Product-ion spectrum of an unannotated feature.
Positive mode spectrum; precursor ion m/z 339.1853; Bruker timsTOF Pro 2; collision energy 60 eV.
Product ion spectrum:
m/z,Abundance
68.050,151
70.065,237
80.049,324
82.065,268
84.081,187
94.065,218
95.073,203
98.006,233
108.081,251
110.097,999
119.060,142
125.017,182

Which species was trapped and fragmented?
[M+H]+
From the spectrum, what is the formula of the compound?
C16H26N4O2S
Assigned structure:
CCn1cc(S(=O)(=O)N(C)C2CCN(C3CC3)C2)c(C2CC2)n1
Molecule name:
3-cyclopropyl-N-(1-cyclopropylpyrrolidin-3-yl)-1-ethyl-N-methyl-1H-pyrazole-4-sulfonamide
